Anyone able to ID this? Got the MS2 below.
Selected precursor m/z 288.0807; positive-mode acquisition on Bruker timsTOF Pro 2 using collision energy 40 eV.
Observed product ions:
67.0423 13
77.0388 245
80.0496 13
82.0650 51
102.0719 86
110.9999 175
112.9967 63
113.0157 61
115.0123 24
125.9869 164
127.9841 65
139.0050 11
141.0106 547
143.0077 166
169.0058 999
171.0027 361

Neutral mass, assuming [M+H]+: 288.0807 - 1.0073 = 287.0734 Da.
40 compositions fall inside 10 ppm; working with C13H15ClFNO3 (+3.4 ppm; RDBE 6).
Interpreting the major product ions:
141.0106 C7H6ClO+, loss of C6H10FNO2
125.9869 C6H3ClO+, loss of C7H13FNO2
113.0157 C6H6Cl+, loss of C7H10FNO3
110.9999 C6H4Cl+, loss of C7H12FNO3
102.0719 C5H9FN+, loss of C8H7ClO3
82.0650 C5H8N+, loss of C8H8ClFO3
77.0388 C6H5+, loss of C7H11ClFNO3; phenyl
The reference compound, COc1cc(C(=O)N2CC(F)CC2CO)ccc1Cl, has the formula C13H15ClFNO3.
